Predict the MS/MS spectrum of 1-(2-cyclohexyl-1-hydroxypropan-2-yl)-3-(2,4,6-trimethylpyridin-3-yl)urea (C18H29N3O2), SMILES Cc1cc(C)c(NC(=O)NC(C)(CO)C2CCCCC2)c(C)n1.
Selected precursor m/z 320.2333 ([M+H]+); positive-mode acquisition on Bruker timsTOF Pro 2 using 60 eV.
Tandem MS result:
(77.0390 m/z, 0.04);(80.0500 m/z, 0.03) C5H6N+;(81.0576 m/z, 0.04) C5H7N+;(93.0702 m/z, 0.04) C7H9+;(94.0655 m/z, 0.11) C6H8N+;(95.0729 m/z, 0.06) C6H9N+;(96.0811 m/z, 0.03) C6H10N+;(108.0811 m/z, 0.06) C7H10N+;(110.0968 m/z, 0.12) C7H12N+;(119.0613 m/z, 0.04) C7H7N2+;(120.0812 m/z, 0.06) C8H10N+;(122.0845 m/z, 0.05) C7H10N2+;(135.0920 m/z, 0.38) C8H11N2+;(137.1077 m/z, 0.35) C8H13N2+;(163.0870 m/z, 1.00) C9H11N2O+
